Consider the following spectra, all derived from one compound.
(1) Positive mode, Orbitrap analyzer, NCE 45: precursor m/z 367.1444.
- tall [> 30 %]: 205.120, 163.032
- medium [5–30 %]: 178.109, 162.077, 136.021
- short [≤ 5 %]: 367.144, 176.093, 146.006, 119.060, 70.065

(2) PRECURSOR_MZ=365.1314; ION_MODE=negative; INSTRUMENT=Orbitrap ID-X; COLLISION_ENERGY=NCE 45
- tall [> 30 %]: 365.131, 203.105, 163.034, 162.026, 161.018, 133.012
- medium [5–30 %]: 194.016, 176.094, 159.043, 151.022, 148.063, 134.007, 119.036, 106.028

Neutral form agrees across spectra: 366.1371 from 367.1444 as [M+H]+, 366.1387 from 365.1314 as [M-H]-.
Which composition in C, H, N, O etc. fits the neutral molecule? C17H18N8S
Determine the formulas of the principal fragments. from the [M+H]+ precursor, 205.120 C9H13N6+, 178.109 C8H12N5+, 163.032 C8H7N2S+, 162.077 C7H8N5+
Structure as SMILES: c1csc(-c2[nH]ncc2CN2CCN(c3cnn4cnnc4c3)CC2)c1
Known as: 1-{[3-(THIOPHEN-2-YL)-1H-PYRAZOL-4-YL]METHYL}-4-{[1,2,4]TRIAZOLO[4,3-B]PYRIDAZIN-7-YL}PIPERAZINE
